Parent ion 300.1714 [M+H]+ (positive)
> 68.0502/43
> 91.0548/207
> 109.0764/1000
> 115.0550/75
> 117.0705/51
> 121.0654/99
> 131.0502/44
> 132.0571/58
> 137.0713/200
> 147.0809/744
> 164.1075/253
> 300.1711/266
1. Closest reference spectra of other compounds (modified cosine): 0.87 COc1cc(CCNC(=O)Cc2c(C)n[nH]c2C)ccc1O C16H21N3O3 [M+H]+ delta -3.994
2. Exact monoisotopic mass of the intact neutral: 299.1634
3. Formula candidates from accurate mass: C9H23ClFN7O (+1.5 ppm), C8H23FN7O2P (+2.1 ppm), C17H21N3O2 (+2.5 ppm); 22 CHNOPSFCl formulas within 10 ppm
4. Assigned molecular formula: C17H21N3O2
5. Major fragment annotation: 164.1075 C10H14NO+, 147.0809 C10H11O+, 137.0713 C7H9N2O+, 132.0571 C7H6N3+, 121.0654 C8H9O+, 115.0550 C9H7+, 109.0764 C6H9N2+, 91.0548 C7H7+
6. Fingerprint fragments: 91.0548 = benzyl/tropylium
7. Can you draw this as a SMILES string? COc1cccc(C2CC2NC(=O)Cc2c(C)n[nH]c2C)c1
8. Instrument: Bruker timsTOF Pro 2
9. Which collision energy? stepped 20/40/60 eV
10. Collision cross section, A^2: 178.8
